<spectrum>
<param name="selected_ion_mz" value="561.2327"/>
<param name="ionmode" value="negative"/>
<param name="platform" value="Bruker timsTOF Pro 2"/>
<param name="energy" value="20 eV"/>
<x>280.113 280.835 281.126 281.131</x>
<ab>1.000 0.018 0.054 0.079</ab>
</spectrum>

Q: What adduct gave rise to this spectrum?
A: [2M-H]-
Q: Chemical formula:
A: C13H19N3O2S
